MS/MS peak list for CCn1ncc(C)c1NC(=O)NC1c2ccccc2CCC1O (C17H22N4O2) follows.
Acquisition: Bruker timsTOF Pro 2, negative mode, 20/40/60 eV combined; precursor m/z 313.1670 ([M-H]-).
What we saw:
(96.0569 48) C4H6N3-
(124.0877 20) C6H10N3-
(143.0503 6) C10H7O-
(144.0812 4) C10H10N-
(160.0767 12) C10H10NO-
(188.0718 100) C11H10NO2-
CCS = 178.2
